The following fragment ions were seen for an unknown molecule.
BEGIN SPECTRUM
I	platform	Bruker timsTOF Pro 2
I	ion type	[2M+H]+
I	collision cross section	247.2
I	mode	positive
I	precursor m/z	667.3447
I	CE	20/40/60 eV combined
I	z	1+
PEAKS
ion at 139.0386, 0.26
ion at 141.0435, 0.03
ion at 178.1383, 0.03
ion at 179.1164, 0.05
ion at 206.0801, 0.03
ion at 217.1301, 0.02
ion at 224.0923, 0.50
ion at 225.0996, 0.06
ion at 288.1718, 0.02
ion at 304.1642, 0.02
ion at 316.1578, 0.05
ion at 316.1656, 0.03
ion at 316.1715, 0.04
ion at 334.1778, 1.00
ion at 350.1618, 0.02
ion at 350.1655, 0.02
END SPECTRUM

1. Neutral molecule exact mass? 333.1689
2. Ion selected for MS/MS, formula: C34H47N6O8+
3. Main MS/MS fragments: 334.1778 C17H24N3O4+; 316.1656 C17H22N3O3+; 224.0923 C11H14NO4+; 179.1164 C10H15N2O+; 139.0386 C7H7O3+
4. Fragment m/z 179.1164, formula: C10H15N2O+
5. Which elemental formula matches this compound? C17H23N3O4
6. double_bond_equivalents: 8
7. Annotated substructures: amide; alcohol; furan; pyrazole
8. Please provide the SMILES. Cc1cc(CO)oc1C(=O)NC1CCOC1c1c(C)nn(C)c1C
